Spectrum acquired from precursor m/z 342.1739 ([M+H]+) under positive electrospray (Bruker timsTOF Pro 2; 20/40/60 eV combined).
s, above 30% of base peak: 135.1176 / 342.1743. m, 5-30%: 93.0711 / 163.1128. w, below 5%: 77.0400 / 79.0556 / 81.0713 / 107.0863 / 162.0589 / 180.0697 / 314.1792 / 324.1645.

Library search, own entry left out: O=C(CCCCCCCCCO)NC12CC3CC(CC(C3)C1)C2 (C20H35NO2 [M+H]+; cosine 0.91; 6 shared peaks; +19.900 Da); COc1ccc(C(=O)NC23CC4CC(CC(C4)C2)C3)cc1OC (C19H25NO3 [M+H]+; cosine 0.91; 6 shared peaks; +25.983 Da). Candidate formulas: C17H27NO4S (+1.6 ppm), C14H28FNO5S (-1.8 ppm), C15H29F2NOS2 (+2.2 ppm), C14H23N5O5 (-9.7 ppm); 38 CHNOPSFCl formulas within 10 ppm. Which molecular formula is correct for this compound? C17H27NO4S. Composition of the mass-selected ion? C17H28NO4S+. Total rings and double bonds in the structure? 5. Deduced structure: O=C(NCC1(O)CCS(=O)(=O)CC1)C1C2CC3CC(C2)CC1C3.
